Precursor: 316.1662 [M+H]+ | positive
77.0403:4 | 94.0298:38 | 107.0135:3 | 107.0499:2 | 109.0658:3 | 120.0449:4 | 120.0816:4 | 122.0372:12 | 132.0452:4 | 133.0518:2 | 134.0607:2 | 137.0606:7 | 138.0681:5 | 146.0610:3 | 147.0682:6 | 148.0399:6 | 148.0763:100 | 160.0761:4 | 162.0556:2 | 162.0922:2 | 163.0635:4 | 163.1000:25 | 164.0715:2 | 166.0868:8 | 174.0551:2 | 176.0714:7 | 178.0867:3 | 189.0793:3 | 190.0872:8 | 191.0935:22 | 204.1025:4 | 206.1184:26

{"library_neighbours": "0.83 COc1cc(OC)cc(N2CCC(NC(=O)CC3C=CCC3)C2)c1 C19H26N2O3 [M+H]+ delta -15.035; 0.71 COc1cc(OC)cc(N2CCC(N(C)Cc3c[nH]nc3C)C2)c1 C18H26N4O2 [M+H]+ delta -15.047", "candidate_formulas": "C10H27ClN5O2P (-0.5 ppm), C17H21N3O3 (+2.0 ppm), C15H23F2N3S (+2.7 ppm), C14H25N3O3S (-8.7 ppm); 34 CHNOPSFCl formulas within 10 ppm", "formula": "C17H21N3O3", "fragments": "206.1184 C12H16NO2+; 191.0935 C11H13NO2+; 190.0872 C11H12NO2+; 176.0714 C10H10NO2+; 166.0868 C9H12NO2+; 163.1000 C10H13NO+; 148.0763 C9H10NO+; 94.0298 C5H4NO+", "smiles": "COc1cc(OC)cc(N2CCC(NC(=O)c3ccc[nH]3)C2)c1", "name": "N-[1-(3,5-dimethoxyphenyl)pyrrolidin-3-yl]-1H-pyrrole-2-carboxamide", "instrument": "Bruker timsTOF Pro 2", "collision_energy": "60 eV", "ccs": "179.0"}
